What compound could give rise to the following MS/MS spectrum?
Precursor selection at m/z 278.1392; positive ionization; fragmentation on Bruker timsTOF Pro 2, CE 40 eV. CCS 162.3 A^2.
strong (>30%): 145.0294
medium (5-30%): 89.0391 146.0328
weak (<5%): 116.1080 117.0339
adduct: [M+H]+
formula: C15H19NO4
smiles: CN(CC(C)(CO)CO)C(=O)c1coc2ccccc12
